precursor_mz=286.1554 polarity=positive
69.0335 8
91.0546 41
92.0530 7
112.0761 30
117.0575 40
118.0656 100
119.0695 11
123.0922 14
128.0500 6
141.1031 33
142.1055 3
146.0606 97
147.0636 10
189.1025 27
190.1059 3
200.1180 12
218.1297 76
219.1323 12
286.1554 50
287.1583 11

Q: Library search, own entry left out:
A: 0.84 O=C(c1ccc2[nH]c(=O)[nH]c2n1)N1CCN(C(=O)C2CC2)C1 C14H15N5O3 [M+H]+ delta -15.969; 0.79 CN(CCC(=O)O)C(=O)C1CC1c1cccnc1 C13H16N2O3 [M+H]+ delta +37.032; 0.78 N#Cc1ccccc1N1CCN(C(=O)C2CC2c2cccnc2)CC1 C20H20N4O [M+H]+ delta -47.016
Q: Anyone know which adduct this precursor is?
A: [M+H]+
Q: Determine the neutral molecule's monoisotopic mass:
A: 285.1477
Q: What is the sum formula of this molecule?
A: C16H19N3O2
Q: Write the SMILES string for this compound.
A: O=C(C1CC1)N1CCN(C(=O)C2CC2c2cccnc2)C1
Q: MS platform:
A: Bruker timsTOF Pro 2
Q: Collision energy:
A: stepped 20/40/60 eV
Q: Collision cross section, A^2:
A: 167.3
